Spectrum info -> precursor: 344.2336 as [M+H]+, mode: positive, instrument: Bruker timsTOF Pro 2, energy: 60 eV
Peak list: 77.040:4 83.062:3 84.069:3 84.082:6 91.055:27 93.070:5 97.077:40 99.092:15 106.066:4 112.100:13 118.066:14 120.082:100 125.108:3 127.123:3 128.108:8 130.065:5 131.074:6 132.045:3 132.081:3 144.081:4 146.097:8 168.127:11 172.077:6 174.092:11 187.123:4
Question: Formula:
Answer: C20H29N3O2
Question: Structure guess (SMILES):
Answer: Cc1ccc(N2CCC(N3CCN(CC4CCOC4)CC3)C2=O)cc1
